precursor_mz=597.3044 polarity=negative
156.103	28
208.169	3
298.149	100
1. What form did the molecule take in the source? [2M-H]-
2. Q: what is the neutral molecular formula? C15H25NO3S
3. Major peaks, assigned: 298.149 C15H24NO3S-, 156.103 C8H14NO2-
4. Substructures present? carboxylic acid, amide, thioether, piperidine
5. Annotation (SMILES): O=C(O)CCC1CCCN(C(=O)CC2CCSCC2)C1
6. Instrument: Bruker timsTOF Pro 2
7. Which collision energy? 20/40/60 eV combined
8. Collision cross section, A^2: 239.8
